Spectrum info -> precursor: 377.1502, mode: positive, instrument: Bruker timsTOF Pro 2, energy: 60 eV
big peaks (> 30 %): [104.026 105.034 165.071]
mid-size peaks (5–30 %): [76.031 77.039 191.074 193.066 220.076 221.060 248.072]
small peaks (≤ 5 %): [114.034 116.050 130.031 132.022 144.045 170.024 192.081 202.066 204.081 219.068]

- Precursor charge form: [M+H]+
- What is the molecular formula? C22H20N2O4
- For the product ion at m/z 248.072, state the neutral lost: C6H11NO2
- Do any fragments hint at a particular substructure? 105.034 = benzoyl; 77.039 = phenyl
- Key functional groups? carboxylic acid; amide; benzene ring; piperidine
- Candidate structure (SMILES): O=C(O)C1CCN(C(=O)c2ccccc2-c2ncc(-c3ccccc3)o2)CC1
